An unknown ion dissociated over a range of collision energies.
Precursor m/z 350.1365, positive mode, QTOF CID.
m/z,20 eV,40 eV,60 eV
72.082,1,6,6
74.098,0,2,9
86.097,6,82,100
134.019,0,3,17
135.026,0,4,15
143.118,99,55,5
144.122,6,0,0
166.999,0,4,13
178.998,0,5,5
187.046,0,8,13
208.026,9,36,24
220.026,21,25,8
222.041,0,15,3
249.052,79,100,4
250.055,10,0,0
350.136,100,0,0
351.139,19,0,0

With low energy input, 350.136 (C17H24N3OS2+) is the prominent product ion; with high energy input, 86.097 (C5H12N+) is.
Question: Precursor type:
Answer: [M+H]+
Question: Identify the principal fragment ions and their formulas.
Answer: 249.052 C12H13N2S2+; 222.041 C11H12NS2+; 220.026 C11H10NS2+; 208.026 C10H10NS2+; 143.118 C7H15N2O+; 135.026 C8H7S+; 134.019 C8H6S+; 86.097 C5H12N+
Question: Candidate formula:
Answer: C17H23N3OS2
Question: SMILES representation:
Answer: CCN(CC)C(=O)CN1CCc2sc(-c3csc(C)n3)cc2C1
